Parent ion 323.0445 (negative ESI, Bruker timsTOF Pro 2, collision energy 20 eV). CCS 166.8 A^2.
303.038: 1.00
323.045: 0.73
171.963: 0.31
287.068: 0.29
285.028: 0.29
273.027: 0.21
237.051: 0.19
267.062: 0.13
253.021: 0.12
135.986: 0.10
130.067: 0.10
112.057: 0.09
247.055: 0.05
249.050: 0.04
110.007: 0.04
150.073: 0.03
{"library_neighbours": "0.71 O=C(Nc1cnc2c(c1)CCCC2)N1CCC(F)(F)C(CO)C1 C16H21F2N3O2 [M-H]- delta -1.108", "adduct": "[M-H]-", "formula": "C12H15ClF2N2O2S", "fragments": "303.038 C12H13ClFN2O2S-; 287.068 C12H13F2N2O2S-; 273.027 C11H11ClFN2OS-; 267.062 C12H12FN2O2S-; 171.963 C6H3ClNOS-", "neutral_losses": "FH (hydrogen fluoride) to 303.038; ClH (hydrogen chloride) to 287.068", "name": "N-[(5-chlorothiophen-2-yl)methyl]-4,4-difluoro-3-(hydroxymethyl)piperidine-1-carboxamide", "smiles": "O=C(NCc1ccc(Cl)s1)N1CCC(F)(F)C(CO)C1"}
